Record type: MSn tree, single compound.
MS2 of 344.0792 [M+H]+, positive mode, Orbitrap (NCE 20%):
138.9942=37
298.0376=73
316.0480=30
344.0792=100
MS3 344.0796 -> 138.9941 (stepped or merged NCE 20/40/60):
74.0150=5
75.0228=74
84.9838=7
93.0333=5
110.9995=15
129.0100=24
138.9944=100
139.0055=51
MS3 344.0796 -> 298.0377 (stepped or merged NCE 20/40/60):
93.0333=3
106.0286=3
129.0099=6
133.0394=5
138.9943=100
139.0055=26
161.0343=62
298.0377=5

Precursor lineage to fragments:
C17H15ClN3O3+ -(C10H11N3O2)-> C7H4ClO+
C17H15ClN3O3+ -(C2H6O)-> C15H9ClN3O2+
formula	C17H14ClN3O3
smiles	CCOC(=O)c1cnn2ccc(NC(=O)c3ccccc3Cl)cc12
